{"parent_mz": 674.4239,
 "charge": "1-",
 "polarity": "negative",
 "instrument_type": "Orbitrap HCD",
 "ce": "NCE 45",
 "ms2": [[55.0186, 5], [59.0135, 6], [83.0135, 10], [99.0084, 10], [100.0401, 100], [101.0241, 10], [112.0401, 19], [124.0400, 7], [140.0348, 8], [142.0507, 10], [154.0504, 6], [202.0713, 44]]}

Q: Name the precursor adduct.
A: [M-H]-
Q: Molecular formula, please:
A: C38H61NO9
Q: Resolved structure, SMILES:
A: CC(=O)NC1C(OC2CCC3(C)C(CCC4(C)C3CC=C3C5CC(C)(C)CCC5(C(=O)O)C(O)CC34C)C2(C)C)OC(CO)C(O)C1O
